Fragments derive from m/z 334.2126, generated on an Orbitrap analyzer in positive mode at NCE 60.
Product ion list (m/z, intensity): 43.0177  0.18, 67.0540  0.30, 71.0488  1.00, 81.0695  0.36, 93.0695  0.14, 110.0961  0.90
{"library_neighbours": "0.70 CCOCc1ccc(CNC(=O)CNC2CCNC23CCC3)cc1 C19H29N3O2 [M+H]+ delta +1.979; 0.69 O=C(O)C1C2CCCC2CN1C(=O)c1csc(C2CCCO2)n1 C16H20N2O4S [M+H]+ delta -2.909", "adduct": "[M+H]+", "formula": "C18H27N3O3", "fragments": "110.0961 C7H12N+; 93.0695 C7H9+; 81.0695 C6H9+; 71.0488 C4H7O+; 67.0540 C5H7+; 43.0177 C2H3O+", "smiles": "CC(C)c1noc(C23CCCC2CN(CC2(CC(=O)O)CC2)C3)n1"}
